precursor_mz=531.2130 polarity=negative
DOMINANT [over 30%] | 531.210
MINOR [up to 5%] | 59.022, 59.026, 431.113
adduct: [M-H]-
candidate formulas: C22H36N4O9S (0.0 ppm), C29H27F3N6O (+0.8 ppm), C17H38Cl2N10O3S (-4.4 ppm); 203 CHNOPSFCl formulas within 5 ppm
formula: C29H27F3N6O
smiles: Cc1ccc(C(=O)Nc2ccc(CN3CCN(C)CC3)c(C(F)(F)F)c2)cc1C#Cc1cnc2[nH]ncc2c1
instrument: Orbitrap ID-X
collision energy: NCE 20
